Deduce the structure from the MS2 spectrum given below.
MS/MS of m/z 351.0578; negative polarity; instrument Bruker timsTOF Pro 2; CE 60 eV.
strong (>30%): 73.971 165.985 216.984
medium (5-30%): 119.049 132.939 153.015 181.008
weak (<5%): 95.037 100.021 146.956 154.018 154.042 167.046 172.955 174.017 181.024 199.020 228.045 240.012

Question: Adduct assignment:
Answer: [M-H]-
Question: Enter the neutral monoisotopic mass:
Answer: 352.0648
Question: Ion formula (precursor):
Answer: C16H16ClN2O3S-
Question: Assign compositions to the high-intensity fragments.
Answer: 216.984 C7H6ClN2O2S-; 165.985 C6H2N2O2S-; 132.939 C3ClNOS-
Question: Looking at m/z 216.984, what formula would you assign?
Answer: C7H6ClN2O2S-
Question: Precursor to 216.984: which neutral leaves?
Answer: C9H10O
Question: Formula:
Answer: C16H17ClN2O3S
Question: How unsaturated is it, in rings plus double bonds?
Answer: 9
Question: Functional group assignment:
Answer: amide; phenol; methoxy; benzene ring; aryl chloride
Question: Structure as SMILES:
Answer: C1(c2cccc(OC)c2)CC(N(C)C(=O)c2snc(O)c2Cl)C1
Question: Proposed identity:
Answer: 4-chloro-3-hydroxy-N-methyl-N-[(1r,3r)-3-(3-methoxyphenyl)cyclobutyl]-1,2-thiazole-5-carboxamide
